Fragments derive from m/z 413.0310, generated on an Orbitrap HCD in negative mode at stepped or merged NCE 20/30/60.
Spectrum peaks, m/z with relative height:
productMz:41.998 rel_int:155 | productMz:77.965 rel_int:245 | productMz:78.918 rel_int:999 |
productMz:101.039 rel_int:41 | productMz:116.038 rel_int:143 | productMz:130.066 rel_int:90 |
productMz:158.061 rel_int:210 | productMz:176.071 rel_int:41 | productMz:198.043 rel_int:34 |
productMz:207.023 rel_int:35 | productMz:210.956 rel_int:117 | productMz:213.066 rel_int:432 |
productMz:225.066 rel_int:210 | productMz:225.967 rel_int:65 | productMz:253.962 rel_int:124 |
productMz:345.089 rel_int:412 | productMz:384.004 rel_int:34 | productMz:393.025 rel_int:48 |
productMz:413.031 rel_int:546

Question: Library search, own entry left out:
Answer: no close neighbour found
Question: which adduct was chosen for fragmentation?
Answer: [M-H]-
Question: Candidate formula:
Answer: C20H16BrFN2O2
Question: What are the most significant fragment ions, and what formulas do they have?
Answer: 253.962 C10H6BrFNO-; 225.066 C13H9N2O2-; 213.066 C12H9N2O2-; 210.956 C9H5BrF-; 158.061 C10H8NO-; 130.066 C9H8N-; 78.918 Br-; 41.998 CNO-
Question: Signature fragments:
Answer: 78.918 = bromide; 41.998 = cyanate
Question: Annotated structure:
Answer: Cn1cc(C(=O)NC2CC2c2ccc(Br)c(F)c2)c2ccccc2c1=O
